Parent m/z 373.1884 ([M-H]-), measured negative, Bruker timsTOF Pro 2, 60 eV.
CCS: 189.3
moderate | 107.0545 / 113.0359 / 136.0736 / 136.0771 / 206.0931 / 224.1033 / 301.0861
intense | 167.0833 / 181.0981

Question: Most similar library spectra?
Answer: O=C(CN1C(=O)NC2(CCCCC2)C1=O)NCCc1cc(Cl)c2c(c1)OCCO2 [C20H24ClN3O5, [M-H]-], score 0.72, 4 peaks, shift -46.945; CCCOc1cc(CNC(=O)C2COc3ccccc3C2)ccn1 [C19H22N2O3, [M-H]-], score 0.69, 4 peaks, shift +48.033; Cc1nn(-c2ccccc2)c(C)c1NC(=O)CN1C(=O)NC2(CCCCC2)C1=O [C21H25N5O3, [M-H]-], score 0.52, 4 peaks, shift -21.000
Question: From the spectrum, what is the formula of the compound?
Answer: C19H26N4O4
Question: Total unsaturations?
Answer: 9
Question: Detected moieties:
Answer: amide; imide; methoxy; urea; pyridine
Question: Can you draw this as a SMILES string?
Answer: c1(C)cc(C)nc(OC)c1CNC(=O)CN1C(=O)NC2(CCCCC2)C1=O
